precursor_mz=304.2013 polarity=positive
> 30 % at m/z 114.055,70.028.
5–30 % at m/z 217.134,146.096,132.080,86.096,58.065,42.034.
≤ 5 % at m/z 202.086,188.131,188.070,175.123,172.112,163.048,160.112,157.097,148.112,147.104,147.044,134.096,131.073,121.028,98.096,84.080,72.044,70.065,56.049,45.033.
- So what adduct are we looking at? [M+H]+
- Formula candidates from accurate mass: C12H26ClN7 (+0.7 ppm), C17H25N3O2 (-2.2 ppm), C10H22FN9O (+2.9 ppm), C10H25N9S (-4.4 ppm); 5 CHNOPSFCl formulas within 5 ppm
- Give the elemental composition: C17H25N3O2
- Compound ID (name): (4-(2,4-dimethylphenyl)piperazin-1-yl)(morpholino)methanone
- Deduced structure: Cc1ccc(N2CCN(C(=O)N3CCOCC3)CC2)c(C)c1
- MS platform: Orbitrap ID-X
- Which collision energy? 60% (normalized)
